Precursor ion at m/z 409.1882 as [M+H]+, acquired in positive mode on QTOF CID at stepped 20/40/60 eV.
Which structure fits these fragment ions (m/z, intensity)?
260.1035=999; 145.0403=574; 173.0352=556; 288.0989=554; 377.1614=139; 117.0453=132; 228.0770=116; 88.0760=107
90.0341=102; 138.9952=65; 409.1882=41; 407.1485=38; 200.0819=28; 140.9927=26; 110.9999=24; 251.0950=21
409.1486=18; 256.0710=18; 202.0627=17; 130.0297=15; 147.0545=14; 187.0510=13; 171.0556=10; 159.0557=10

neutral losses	CH4O (methanol) to 377.1614
formula	C22H24N4O4
smiles	COCCN(CC(=O)Nc1cccc(C)c1C)C(=O)c1n[nH]c(=O)c2ccccc12
